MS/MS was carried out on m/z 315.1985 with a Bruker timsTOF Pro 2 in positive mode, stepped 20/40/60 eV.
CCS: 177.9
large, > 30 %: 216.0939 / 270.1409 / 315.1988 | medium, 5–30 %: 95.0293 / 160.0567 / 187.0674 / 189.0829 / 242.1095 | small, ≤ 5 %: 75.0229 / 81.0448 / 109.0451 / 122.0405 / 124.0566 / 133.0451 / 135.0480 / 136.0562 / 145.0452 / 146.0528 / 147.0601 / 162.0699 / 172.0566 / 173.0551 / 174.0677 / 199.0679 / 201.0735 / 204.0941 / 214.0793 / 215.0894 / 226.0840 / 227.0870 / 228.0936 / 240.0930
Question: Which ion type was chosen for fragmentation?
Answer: [M+H]+
Question: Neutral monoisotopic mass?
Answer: 314.1907
Question: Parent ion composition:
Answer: C18H24FN4+
Question: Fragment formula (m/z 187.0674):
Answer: C11H8FN2+
Question: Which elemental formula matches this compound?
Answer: C18H23FN4
Question: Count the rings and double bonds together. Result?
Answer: 9
Question: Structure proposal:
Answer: CCNC1CCN(c2nnc(-c3cccc(F)c3)cc2C)CC1
